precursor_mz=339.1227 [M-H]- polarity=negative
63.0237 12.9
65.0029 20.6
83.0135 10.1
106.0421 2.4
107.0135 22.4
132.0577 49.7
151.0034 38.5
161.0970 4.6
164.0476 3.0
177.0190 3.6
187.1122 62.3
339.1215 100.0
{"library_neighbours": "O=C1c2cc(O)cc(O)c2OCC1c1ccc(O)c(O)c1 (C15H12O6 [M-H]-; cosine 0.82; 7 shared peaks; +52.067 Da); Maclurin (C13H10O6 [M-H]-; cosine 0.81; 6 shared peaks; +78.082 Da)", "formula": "C20H20O5", "smiles": "CC(C)=CCc1cc(C2CC(=O)c3c(O)cc(O)cc3O2)ccc1O", "name": "Licoflavanone", "main_family": "Fabaceae", "instrument": "Orbitrap ID-X", "collision_energy": "stepped or merged NCE 20/45/60"}
